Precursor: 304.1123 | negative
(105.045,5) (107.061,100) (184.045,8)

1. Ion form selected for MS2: [M-H]-
2. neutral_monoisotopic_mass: 305.1198
3. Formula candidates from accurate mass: C15H19N3O2S (-0.7 ppm), C9H22Cl2FN5O (+3.4 ppm), C15H16FN3O3 (+6.6 ppm), C13H18F3N3S (+7.3 ppm); 40 CHNOPSFCl formulas within 10 ppm
4. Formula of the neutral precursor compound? C15H19N3O2S
5. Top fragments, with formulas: 184.045 C8H10NO2S-, 107.061 C6H7N2-, 105.045 C6H5N2-
6. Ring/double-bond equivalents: 8
7. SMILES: CCc1ccc(S(=O)(=O)N2Cc3c[nH]nc3C(C)C2)cc1
8. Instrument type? Bruker timsTOF Pro 2
9. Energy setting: 60 eV
10. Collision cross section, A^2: 167.6
